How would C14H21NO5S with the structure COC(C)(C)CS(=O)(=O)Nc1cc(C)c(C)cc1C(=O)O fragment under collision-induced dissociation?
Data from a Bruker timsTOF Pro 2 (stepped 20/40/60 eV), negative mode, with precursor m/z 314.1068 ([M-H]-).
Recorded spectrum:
strong (>30%): 119.0735 120.0815 164.0721 314.1069
medium (5-30%): 118.0657 183.0358 238.0910 282.0809
weak (<5%): 163.0638
